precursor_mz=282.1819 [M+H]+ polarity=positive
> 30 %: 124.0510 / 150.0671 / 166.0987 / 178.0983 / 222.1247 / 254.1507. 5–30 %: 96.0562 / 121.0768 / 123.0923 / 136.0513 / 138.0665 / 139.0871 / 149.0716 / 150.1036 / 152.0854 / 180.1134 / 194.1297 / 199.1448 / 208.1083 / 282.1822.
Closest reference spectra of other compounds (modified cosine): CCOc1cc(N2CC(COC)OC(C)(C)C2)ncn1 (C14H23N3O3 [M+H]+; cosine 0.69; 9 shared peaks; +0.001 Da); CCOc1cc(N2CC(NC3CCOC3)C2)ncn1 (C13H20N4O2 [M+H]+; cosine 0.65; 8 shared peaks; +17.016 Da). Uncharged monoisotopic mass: 281.1739. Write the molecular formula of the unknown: C14H23N3O3. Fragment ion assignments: 254.1507 C12H20N3O3+, 150.0671 C7H8N3O+, 124.0510 C5H6N3O+. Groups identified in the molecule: methoxy, morpholine. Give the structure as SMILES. c1ncc(OCC)nc1N1CC(COC)OC(C)(C)C1. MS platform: Bruker timsTOF Pro 2. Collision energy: 40 eV. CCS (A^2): 171.1.
